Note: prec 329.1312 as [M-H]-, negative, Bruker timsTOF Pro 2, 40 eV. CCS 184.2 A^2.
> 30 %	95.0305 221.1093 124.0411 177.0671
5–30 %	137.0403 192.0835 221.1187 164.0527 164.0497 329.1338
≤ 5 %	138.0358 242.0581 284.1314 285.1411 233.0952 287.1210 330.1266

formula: C18H19FN2O3
name: 4-fluoro-N-[1-(2-methylfuran-3-carbonyl)piperidin-4-yl]benzamide
smiles: Cc1occc1C(=O)N1CCC(NC(=O)c2ccc(F)cc2)CC1
